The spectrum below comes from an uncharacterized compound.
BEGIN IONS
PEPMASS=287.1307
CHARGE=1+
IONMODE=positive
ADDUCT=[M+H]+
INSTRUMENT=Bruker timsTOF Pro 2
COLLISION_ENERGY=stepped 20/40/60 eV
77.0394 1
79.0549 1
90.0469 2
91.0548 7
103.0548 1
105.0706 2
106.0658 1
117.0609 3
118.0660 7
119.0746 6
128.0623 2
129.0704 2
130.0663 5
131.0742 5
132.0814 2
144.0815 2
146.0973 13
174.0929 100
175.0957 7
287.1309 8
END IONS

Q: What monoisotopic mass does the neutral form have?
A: 286.1230
Q: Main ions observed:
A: 174.0929 C11H12NO+, 91.0548 C7H7+
Q: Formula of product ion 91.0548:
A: C7H7+
Q: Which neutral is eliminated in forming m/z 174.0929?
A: C4H4FN3
Q: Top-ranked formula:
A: C15H15FN4O
Q: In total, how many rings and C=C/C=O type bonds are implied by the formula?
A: 10
Q: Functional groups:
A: lactam; aniline nitrogen; benzene ring; pyrimidine; aryl fluoride
Q: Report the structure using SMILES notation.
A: N(Cc1cccc(N2CCCC2=O)c1)c1cc(F)ncn1
